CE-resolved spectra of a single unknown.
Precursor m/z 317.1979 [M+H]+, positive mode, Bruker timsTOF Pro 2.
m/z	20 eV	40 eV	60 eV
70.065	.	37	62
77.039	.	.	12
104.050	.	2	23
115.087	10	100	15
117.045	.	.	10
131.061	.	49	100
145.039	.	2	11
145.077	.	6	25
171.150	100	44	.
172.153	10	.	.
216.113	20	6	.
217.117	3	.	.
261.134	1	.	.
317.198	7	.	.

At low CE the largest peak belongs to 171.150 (C9H19N2O+); by high CE, 131.061 (C8H7N2+) is largest.
Fragments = 216.113 C12H14N3O+, 171.150 C9H19N2O+, 145.077 C9H9N2+, 145.039 C8H5N2O+, 131.061 C8H7N2+, 117.045 C7H5N2+, 115.087 C5H11N2O+, 104.050 C7H6N+
Formula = C17H24N4O2
Smiles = CC(C(=O)Nc1ccccc1C#N)N(C)CC(=O)NC(C)(C)C
